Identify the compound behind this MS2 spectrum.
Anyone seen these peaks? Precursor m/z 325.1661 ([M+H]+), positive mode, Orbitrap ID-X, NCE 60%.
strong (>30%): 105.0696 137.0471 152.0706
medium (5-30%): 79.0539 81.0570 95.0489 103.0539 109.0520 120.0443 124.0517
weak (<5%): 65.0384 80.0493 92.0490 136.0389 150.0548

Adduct [M+H]+ -> M = 325.1661 - 1.0073 = 324.1588 Da
17 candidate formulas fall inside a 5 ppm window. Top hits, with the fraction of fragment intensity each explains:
C9H22FN8O2P +0.3 ppm, 92%
C10H22ClFN8O -0.3 ppm, 63%
C18H20N4O2 +0.6 ppm, 100%
C15H21FN4O3 -2.9 ppm, 100%
C16H25N2O3P -4.5 ppm, 100%
Rather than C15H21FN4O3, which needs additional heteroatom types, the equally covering C18H20N4O2 is selected (+0.6 ppm, RDBE 11).
Identify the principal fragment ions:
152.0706 C8H10NO2+, loss of C10H11N3
124.0517 C7H8O2+, loss of C11H13N4
120.0443 C7H6NO+, loss of C11H15N3O
105.0696 C8H9+, loss of C10H12N4O2
103.0539 C8H7+, loss of C10H14N4O2
95.0489 C6H7O+, loss of C12H14N4O
79.0539 C6H7+, loss of C12H14N4O2
Match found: C18H20N4O2 / COc1cc(CNn2cnnc2)ccc1OCCc1ccccc1
